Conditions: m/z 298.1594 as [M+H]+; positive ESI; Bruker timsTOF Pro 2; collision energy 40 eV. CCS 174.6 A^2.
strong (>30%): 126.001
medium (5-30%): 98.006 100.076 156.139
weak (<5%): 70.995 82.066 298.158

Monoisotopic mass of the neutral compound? 297.1511. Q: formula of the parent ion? C14H24N3O2S+. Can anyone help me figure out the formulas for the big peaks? 156.139 C9H18NO+; 126.001 C5H4NOS+; 98.006 C4H4NS+. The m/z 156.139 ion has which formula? C9H18NO+. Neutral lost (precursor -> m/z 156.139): C5H6N2OS. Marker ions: 100.076 = methylene-morpholinium. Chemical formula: C14H23N3O2S. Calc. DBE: 5. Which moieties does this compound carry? amide, tertiary amine, morpholine, thiazole. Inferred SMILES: Cc1ncsc1C(=O)NCC1CN(CC(C)C)CCO1.
